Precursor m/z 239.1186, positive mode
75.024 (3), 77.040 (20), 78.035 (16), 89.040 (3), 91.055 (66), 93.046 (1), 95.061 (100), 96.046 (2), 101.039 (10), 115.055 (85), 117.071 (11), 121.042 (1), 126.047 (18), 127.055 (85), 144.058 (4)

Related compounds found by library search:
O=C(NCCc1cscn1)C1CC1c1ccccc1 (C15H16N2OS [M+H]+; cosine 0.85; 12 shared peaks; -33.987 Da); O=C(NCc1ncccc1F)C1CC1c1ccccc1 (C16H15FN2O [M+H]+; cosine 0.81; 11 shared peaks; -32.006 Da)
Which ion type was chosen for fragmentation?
[M+H]+
Monoisotopic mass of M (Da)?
238.1106
Elemental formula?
C15H14N2O
Assign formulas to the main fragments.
127.055 C10H7+; 115.055 C9H7+; 95.061 C5H7N2+; 91.055 C7H7+; 77.040 C6H5+
Marker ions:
91.055 = benzyl/tropylium, 77.040 = phenyl
Predicted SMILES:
O=C(Nc1ccncc1)C1CC1c1ccccc1
Instrument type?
Bruker timsTOF Pro 2
Energy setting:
60 eV
CCS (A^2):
164.7
